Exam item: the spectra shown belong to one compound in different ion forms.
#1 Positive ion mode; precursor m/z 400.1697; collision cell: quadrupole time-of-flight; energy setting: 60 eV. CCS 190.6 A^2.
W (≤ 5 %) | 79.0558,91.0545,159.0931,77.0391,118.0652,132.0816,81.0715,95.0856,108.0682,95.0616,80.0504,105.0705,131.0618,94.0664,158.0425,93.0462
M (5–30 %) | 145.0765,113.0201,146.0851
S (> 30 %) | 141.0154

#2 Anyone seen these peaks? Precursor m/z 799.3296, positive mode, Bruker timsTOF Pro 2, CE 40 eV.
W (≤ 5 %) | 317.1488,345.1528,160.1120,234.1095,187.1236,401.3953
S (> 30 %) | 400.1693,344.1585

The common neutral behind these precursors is 399.1624 from 400.1697 as [M+H]+, 399.1612 from 799.3296 as [2M+H]+.
Question: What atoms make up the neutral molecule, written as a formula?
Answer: C19H19F2N7O
Question: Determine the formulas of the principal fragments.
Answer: from the [M+H]+ precursor, 145.0765 C9H9N2+, 141.0154 C7H3F2O+, 113.0201 C6H3F2+
Question: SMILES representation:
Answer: O=C(NCC12CCCC1CN(c1ccc3nnnn3n1)C2)c1c(F)cccc1F
